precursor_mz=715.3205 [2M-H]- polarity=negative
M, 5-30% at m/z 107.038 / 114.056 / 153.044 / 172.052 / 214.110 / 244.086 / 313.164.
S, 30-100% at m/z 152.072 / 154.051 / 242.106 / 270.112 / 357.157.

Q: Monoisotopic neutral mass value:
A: 358.1641
Q: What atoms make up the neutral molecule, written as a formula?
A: C18H22N4O4
Q: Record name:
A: 1-{5-methyl-1-[4-(propan-2-yloxy)phenyl]-1H-1,2,3-triazole-4-carbonyl}pyrrolidine-2-carboxylic acid
Q: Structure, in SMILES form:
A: Cc1c(C(=O)N2CCCC2C(=O)O)nnn1-c1ccc(OC(C)C)cc1
Q: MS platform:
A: Bruker timsTOF Pro 2
Q: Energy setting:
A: 60 eV
Q: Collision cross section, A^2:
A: 262.1
